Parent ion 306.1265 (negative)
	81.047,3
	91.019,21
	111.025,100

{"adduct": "[M-H]-", "formula": "C15H18FN3O3", "precursor_ion": "C15H17FN3O3-", "smiles": "C(O)(CNC(=O)Cn1cc(C)cn1)COc1ccc(F)cc1", "instrument": "Bruker timsTOF Pro 2", "collision_energy": "60 eV", "ccs": "173.2"}
